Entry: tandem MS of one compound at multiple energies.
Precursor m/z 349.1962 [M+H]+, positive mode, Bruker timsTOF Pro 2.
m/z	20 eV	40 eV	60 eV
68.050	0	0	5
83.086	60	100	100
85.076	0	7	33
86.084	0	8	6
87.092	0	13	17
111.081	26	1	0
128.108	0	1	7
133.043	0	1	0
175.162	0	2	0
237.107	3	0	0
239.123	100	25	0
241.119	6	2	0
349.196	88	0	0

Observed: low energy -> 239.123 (C9H20FN2O2S+) base peak; high energy -> 83.086 (C6H11+) base peak.
Question: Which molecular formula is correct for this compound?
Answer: C16H29FN2O3S
Question: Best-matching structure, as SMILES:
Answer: CC(C)(CF)CS(=O)(=O)N1CCN(C(=O)C2CCCCC2)CC1
